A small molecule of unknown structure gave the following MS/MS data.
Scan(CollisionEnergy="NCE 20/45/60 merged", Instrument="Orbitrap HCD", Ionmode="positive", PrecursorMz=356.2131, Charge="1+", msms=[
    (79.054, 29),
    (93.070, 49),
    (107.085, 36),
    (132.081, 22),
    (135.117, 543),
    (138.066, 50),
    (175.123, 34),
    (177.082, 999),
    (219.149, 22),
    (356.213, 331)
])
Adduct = [M+H]+
Formula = C21H26FN3O
Smiles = Cn1c(CCNC(=O)C23CC4CC(CC(C4)C2)C3)nc2ccc(F)cc21
